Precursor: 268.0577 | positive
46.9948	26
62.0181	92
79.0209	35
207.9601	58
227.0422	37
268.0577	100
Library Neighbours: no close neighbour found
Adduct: [M+Na]+
Formula: C13H11NO4
Precursor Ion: C13H11NNaO4+
Instrument: Orbitrap ID-X
Collision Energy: stepped or merged NCE 20/30/60
